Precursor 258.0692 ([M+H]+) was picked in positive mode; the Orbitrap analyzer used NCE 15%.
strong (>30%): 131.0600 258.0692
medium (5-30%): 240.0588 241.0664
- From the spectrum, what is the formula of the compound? C13H11N3OS
- Major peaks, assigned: 241.0664 C13H11N3S+; 240.0588 C13H10N3S+; 131.0600 C8H7N2+
- Can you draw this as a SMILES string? n1c(CC(=NO)c2cccs2)[nH]c2ccccc12
